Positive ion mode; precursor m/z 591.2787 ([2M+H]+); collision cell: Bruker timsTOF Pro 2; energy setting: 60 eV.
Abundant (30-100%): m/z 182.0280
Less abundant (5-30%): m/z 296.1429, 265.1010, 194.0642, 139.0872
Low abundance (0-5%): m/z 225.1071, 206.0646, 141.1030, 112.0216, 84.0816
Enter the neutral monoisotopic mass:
295.1354
What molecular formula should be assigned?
C14H21N3O2S
Which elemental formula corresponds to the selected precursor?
C28H43N6O4S2+
Assigned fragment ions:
296.1429 C14H22N3O2S+; 206.0646 C11H12NOS+; 194.0642 C10H12NOS+; 182.0280 C8H8NO2S+; 141.1030 C7H13N2O+; 139.0872 C7H11N2O+; 112.0216 C5H6NS+; 84.0816 C5H10N+
Resolved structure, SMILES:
CNC1CCCN(C(=O)c2ccc(CNC(C)=O)s2)C1
